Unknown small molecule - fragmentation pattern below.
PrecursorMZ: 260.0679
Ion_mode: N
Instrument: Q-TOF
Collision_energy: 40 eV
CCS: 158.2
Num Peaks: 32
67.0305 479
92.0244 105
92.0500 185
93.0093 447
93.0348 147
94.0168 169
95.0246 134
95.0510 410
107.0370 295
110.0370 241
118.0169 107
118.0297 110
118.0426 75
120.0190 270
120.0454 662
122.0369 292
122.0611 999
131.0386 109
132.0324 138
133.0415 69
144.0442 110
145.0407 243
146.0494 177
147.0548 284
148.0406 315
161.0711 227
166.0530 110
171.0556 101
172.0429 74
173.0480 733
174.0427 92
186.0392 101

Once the [M-H]- adduct is accounted for, M = 260.0679 + 1.0073 = 261.0752 Da.
My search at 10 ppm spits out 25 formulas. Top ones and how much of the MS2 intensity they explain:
C12H11N3O4 +0.8 ppm, 99%
C9H12FN3O5 -3.5 ppm, 96%
C7H12ClN7O2 +4.1 ppm, 89%
C10H8FN7O -8.7 ppm, 97%
Equal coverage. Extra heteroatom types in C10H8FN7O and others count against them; C12H11N3O4 stands (+0.8 ppm, RDBE 9).
Product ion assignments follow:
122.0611 C7H8NO-, loss of C5H2N2O3
120.0454 C7H6NO-, loss of C5H4N2O3
95.0510 C6H7O-, loss of C6H3N3O3
93.0093 C4HN2O-, loss of C8H9NO3
67.0305 C3H3N2-, loss of C9H7NO4
Rough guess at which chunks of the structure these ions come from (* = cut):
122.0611 *C1c2ccoc2CCN1*
120.0454 *C1c2ccoc2CCN1*
95.0510 *CCc1occc1*
93.0093 *C(=O)c1cn[nH]c1
The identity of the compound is O=C(O)C1c2ccoc2CCN1C(=O)c1cn[nH]c1, formula C12H11N3O4.
